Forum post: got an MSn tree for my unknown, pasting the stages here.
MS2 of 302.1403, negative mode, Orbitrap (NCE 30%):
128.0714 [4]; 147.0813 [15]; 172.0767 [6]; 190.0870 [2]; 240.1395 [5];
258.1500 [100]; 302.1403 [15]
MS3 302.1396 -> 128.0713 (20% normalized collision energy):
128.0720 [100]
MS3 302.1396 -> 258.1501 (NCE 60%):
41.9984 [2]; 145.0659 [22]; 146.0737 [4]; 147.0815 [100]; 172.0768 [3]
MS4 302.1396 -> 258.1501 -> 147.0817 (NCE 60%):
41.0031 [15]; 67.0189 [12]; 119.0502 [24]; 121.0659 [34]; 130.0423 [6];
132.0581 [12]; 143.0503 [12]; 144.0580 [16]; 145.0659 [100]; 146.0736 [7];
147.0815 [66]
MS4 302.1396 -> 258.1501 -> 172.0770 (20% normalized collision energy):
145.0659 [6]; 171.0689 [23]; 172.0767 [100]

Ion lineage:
C17H20NO4- -(C11H10O2)-> C6H10NO2-
C17H20NO4- -(CO2)-> C16H20NO2- -(C6H9NO)-> C10H11O-
C17H20NO4- -(CO2)-> C16H20NO2- -(C5H10O)-> C11H10NO-
Question: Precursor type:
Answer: [M-H]-
Question: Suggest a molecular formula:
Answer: C17H21NO4
Question: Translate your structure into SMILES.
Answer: Cc1cc2c(cc1C)OC(C(=O)N1CCCC(C(=O)O)C1)C2
